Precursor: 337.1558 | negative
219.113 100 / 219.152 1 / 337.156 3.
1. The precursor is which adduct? [M-H]-
2. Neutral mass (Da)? 338.1630
3. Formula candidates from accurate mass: C20H22N2O3 (+0.1 ppm), C13H22N8OS (-1.9 ppm), C15H25F3N2OS (-2.6 ppm), C15H22F4N2O2 (+3.9 ppm), C18H27O4P (-4.8 ppm); 22 CHNOPSFCl formulas within 5 ppm
4. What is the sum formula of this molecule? C20H22N2O3
5. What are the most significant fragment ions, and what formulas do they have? 219.113 C12H15N2O2-
6. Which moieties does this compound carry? amide, phenol, benzene ring, pyrrolidine
7. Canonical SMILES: Cc1ccc(NC(=O)C2CCCN2C(=O)Cc2ccccc2)c(O)c1
8. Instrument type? Orbitrap ID-X
9. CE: NCE 20
